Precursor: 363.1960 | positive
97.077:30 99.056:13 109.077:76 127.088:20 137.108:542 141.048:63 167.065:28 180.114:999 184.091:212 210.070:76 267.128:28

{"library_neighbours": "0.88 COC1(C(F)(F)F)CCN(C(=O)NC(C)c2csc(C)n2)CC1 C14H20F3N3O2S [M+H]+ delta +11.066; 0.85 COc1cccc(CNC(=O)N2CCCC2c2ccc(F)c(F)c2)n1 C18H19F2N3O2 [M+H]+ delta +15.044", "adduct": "[M+H]+", "formula": "C17H26N6OS", "rdbe": "8", "groups": "urea, piperazine, pyrazole, thiazole", "smiles": "Cc1csc(N2CCN(C(=O)NCCCn3nc(C)cc3C)CC2)n1", "instrument": "Bruker timsTOF Pro 2", "collision_energy": "40 eV", "ccs": "191.6"}
